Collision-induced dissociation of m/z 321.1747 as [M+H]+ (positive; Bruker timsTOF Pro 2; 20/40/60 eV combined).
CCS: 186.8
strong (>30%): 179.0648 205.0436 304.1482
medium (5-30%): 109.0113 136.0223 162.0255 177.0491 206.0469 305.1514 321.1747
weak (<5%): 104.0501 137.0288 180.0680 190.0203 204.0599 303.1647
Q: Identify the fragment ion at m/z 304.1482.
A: C16H22N3OS+
Q: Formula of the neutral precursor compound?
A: C16H24N4OS
Q: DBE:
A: 7
Q: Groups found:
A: amide; primary amine; thiazole
Q: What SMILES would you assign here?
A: Cc1nc(-c2cc(C(=O)NC(CN)C(C)(C)C)n(C)c2)cs1
Q: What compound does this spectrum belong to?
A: N-(1-amino-3,3-dimethylbutan-2-yl)-1-methyl-4-(2-methyl-1,3-thiazol-4-yl)-1H-pyrrole-2-carboxamide
